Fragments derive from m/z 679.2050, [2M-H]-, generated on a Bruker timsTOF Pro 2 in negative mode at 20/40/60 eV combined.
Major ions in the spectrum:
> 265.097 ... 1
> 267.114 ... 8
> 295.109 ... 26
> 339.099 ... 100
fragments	339.099 C18H15N2O5-, 295.109 C17H15N2O3-, 267.114 C16H15N2O2-
formula	C18H16N2O5
smiles	O=C1COc2ccc(C(=O)NCCc3cccc(C(=O)O)c3)cc2N1
